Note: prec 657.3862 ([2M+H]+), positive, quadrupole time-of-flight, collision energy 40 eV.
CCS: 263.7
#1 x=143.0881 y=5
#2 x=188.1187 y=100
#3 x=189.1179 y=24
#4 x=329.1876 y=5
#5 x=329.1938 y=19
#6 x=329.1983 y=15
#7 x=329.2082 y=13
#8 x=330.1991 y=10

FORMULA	C18H24N4O2
RDBE	9
SMILES	CC(C)(C)C(=O)NCC(=O)Nc1cc(CCc2ccccc2)n[nH]1
NAME	2,2-dimethyl-N-({[3-(2-phenylethyl)-1H-pyrazol-5-yl]carbamoyl}methyl)propanamide
